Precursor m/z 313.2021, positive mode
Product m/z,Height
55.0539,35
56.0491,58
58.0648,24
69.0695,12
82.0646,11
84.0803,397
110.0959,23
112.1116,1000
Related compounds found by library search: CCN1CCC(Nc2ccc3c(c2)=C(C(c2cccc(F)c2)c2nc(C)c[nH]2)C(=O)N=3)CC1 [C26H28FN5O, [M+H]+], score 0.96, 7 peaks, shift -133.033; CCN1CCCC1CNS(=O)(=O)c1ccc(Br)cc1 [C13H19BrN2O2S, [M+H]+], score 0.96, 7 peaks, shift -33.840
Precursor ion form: [M+H]+
exact_mass_neutral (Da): 312.1950
Which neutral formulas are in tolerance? C18H24N4O (-0.6 ppm), C17H28O5 (+3.7 ppm), C15H30F2O2S (+4.4 ppm); 11 CHNOPSFCl formulas within 5 ppm
Which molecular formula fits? C18H24N4O
Interpreted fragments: 112.1116 C7H14N+; 84.0803 C5H10N+; 56.0491 C3H6N+; 55.0539 C4H7+
How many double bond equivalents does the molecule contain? 9
Write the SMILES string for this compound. c1cc(CNCC2CCCN2CC)cc(Oc2ncccn2)c1
Which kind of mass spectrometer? Orbitrap ID-X
Energy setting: 60% (normalized)
